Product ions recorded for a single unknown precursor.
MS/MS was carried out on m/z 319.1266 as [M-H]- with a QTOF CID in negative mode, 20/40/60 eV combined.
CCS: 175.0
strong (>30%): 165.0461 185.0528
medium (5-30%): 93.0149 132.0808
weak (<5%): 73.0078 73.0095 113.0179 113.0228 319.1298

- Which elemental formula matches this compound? C17H18F2N2O2
- Substructures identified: alcohol, urea, benzene ring, aryl fluoride
- Structure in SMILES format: O=C(NCc1cc(F)ccc1F)NC(CO)Cc1ccccc1
